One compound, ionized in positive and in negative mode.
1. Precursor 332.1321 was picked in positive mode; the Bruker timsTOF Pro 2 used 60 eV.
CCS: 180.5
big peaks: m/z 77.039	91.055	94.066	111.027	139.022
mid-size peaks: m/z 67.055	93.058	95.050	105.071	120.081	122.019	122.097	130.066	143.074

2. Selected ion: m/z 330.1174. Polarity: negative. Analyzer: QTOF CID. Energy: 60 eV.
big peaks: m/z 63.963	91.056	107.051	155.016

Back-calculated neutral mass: 331.1248 from 332.1321 as [M+H]+; 331.1247 from 330.1174 as [M-H]-.
Composition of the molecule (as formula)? C18H21NO3S
Give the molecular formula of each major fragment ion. from the [M+H]+ precursor, 139.022 C7H7OS+, 111.027 C6H7S+, 94.066 C6H8N+, 91.055 C7H7+, 77.039 C6H5+
Structure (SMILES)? c1(NC(=O)CCS(=O)(=O)c2ccc(C)cc2)ccccc1CC
